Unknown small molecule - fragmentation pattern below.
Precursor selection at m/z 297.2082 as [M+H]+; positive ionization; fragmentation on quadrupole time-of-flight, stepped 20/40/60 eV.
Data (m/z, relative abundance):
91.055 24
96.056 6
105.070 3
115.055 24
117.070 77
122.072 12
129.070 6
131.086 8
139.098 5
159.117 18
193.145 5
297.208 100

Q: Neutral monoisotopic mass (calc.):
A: 296.2001
Q: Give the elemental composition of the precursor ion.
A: C18H25N4+
Q: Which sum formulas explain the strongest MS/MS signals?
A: 159.117 C12H15+, 131.086 C10H11+, 129.070 C10H9+, 122.072 C6H8N3+, 117.070 C9H9+, 115.055 C9H7+, 96.056 C4H6N3+, 91.055 C7H7+
Q: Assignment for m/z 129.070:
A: C10H9+
Q: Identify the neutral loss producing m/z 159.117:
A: C6H10N4
Q: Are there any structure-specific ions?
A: 91.055 = benzyl/tropylium
Q: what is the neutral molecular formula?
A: C18H24N4
Q: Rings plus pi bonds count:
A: 9
Q: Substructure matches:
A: secondary amine, benzene ring
Q: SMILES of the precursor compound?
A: c1cccc(C2CC(NC3CCc4ncnn4C3)C2(C)C)c1
